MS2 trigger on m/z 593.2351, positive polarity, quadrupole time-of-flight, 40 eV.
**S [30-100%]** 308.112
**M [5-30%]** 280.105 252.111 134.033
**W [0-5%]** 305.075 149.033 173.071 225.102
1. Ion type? [2M+Na]+
2. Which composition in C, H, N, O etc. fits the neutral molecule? C14H15N5O2
3. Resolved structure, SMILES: NC(=O)Cn1cc(C(=O)NC2Cc3ccccc3C2)nn1
